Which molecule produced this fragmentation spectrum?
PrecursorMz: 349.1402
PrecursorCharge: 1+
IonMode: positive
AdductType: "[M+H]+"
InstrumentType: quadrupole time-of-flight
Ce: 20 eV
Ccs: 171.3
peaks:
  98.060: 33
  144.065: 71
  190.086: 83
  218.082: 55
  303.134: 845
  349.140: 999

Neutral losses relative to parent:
CH2O2 (formic acid (or H2O + CO)) to 303.134
Which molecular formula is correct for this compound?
C17H20N2O6
Propose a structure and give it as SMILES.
O=C(O)C1CN(C(=O)COc2cccc(N3CCCC3=O)c2)CCO1
